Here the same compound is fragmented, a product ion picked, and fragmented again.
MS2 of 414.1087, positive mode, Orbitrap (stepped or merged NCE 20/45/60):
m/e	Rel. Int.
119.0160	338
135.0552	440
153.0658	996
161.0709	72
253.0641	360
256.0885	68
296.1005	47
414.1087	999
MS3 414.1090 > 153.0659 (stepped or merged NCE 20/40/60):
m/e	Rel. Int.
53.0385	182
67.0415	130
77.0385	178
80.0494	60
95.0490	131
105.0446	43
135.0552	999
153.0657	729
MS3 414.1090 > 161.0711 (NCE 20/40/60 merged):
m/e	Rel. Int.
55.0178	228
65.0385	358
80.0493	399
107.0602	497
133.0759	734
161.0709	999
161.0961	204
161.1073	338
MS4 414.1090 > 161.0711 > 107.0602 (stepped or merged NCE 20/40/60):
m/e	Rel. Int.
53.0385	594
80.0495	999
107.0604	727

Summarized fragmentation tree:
C18H19F3N3O3S+ -(C9H10F3NO2S)-> C9H9N2O+ -(C3H2O)-> C6H7N2+
adduct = [M+H]+
formula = C18H18F3N3O3S
smiles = O=C(Nc1ccccc1C(F)(F)F)c1c2c(nn1C1CCS(=O)(=O)C1)CCC2
